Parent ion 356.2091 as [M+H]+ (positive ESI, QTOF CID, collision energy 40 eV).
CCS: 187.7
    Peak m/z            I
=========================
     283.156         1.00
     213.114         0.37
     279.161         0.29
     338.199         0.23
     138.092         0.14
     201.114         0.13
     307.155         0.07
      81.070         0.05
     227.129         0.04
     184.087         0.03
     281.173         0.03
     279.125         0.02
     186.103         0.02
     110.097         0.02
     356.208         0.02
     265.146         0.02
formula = C19H25N5O2
fragments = 338.199 C19H24N5O+; 307.155 C18H19N4O+; 283.156 C16H19N4O+; 279.161 C17H19N4+; 213.114 C12H13N4+; 201.114 C11H13N4+; 138.092 C8H12NO+; 81.070 C6H9+
groups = amide; alcohol; pyridine; piperidine; pyrimidine
smiles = C1N(c2nc(-c3ccncc3)nc(C)c2C)CCCC1(O)CC(=O)NC
